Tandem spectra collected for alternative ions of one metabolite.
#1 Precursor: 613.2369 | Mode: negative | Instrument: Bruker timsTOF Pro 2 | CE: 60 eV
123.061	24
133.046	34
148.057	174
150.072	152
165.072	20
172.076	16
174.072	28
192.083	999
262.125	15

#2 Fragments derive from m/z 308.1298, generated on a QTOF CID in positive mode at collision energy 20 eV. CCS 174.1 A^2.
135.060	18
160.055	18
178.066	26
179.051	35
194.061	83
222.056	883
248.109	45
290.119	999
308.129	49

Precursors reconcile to 307.1221 from 613.2369 as [2M-H]-; 307.1225 from 308.1298 as [M+H]+.
formula	C16H18FNO4
fragments	from the [M+H]+ precursor, 290.119 C16H17FNO3+; 248.109 C14H15FNO2+; 222.056 C11H9FNO3+; 194.061 C10H9FNO2+; 179.051 C10H8FO2+
smiles	O=C(O)c1cc2c(cc1F)CCN(C(=O)CC1(O)CCC1)C2
name	6-fluoro-2-[2-(1-hydroxycyclobutyl)acetyl]-1,2,3,4-tetrahydroisoquinoline-7-carboxylic acid
